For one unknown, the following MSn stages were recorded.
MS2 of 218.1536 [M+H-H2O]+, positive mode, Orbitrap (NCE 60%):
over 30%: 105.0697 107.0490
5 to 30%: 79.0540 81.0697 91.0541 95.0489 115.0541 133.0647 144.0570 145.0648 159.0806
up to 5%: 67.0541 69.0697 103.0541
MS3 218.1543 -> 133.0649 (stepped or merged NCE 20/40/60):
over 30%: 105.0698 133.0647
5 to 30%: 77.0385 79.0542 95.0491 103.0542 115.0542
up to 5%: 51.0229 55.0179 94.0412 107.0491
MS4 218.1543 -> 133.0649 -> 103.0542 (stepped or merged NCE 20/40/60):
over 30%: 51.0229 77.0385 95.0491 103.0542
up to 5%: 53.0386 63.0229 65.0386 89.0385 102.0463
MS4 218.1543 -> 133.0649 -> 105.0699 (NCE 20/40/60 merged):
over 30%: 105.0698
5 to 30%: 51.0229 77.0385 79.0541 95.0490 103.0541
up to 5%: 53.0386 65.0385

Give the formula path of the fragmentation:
C14H20NO+ -(C5H11N)-> C9H9O+ -(CH2O)-> C8H7+
C14H20NO+ -(C5H11N)-> C9H9O+ -(CO)-> C8H9+
What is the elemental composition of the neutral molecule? C14H21NO2. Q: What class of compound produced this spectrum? Organooxygen compounds / Alcohols and polyols. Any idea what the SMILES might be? NCC(c1ccc(O)cc1)C1(O)CCCCC1.
